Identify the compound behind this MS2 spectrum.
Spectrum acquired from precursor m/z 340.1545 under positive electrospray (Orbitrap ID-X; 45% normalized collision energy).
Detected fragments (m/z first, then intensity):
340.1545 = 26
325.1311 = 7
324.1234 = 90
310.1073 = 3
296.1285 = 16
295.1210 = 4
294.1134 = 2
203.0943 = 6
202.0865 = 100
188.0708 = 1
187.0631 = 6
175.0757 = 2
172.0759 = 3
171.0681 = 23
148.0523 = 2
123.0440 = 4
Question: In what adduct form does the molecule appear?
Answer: [M+H]+
Question: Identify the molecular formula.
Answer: C20H21NO4
Question: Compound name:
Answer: papaverine
Question: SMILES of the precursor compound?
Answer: COc1ccc(Cc2nccc3cc(OC)c(OC)cc23)cc1OC
